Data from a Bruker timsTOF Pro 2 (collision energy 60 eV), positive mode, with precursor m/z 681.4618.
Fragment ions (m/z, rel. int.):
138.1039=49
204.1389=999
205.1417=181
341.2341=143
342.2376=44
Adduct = [2M+H]+
Formula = C20H28N4O
Smiles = OCC1(c2ccccc2)CCCN(Cc2nnc3n2CCCCC3)C1
